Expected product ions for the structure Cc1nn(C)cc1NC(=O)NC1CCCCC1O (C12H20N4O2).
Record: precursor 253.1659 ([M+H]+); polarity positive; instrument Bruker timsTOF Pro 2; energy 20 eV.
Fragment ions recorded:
81.0707 7
98.0970 36
112.0876 3
116.1077 27
138.0668 100
235.1563 4
253.1664 95
